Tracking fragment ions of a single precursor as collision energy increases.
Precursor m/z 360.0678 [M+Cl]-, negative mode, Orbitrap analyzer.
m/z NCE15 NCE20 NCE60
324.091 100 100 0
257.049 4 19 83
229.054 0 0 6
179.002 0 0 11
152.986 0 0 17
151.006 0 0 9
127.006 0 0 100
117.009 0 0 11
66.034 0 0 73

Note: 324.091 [C18H15ClN3O-] is the top peak at low CE, replaced by 127.006 [C5H4ClN2-] once the energy is high.
Q: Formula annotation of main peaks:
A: 324.091 C18H15ClN3O-, 257.049 C14H10ClN2O-, 179.002 C8H4ClN2O-, 152.986 C6H2ClN2O-, 127.006 C5H4ClN2-, 117.009 C6HN2O-, 66.034 C4H4N-
Q: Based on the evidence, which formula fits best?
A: C18H16ClN3O
Q: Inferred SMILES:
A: O=C(Nc1ccc(Cl)nc1)C(Cc1ccccc1)n1cccc1
